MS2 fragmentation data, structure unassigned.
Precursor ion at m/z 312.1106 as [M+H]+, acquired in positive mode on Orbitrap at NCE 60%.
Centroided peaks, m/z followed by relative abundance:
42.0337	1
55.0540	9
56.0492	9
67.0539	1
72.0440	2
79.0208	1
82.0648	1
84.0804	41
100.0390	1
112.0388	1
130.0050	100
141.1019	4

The [M+H]+ assignment implies a neutral mass of 312.1106 - 1.0073 = 311.1033 Da.
Candidates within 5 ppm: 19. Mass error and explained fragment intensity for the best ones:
C13H18N3O4P -0.5 ppm, 100%
C14H18ClN3O3 -1.1 ppm, 100%
C15H13N5O3 +4.8 ppm, 100%
In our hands C14H18ClN3O3 and C15H13N5O3 covered the product ions equally; we went with C14H18ClN3O3 (-1.1 ppm, RDBE 7).
Assigned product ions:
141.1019 C7H13N2O+, loss of C7H6ClNO2
130.0050 C5H5ClNO+, loss of C9H14N2O2
84.0804 C5H10N+, loss of C9H9ClN2O3; tetrahydropyridinium (piperidine type)
56.0492 C3H6N+, loss of C11H13ClN2O3
55.0540 C4H7+, loss of C10H12ClN3O3
Likely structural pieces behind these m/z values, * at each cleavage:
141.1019 *NCC(=O)N1CCC(*)CC1
130.0050 *Oc1ccncc1Cl
84.0804 *C1CCN(*)CC1
Assigned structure CC(=O)NCC(=O)N1CCC(Oc2ccncc2Cl)CC1; molecular formula C14H18ClN3O3.
